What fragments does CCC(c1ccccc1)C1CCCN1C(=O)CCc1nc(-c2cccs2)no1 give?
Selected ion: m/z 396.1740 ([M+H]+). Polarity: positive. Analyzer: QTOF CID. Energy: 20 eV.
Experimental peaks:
91.054 = 4
100.040 = 2
117.070 = 3
131.086 = 2
173.133 = 3
179.028 = 3
190.160 = 7
207.023 = 7
272.165 = 100
396.175 = 79
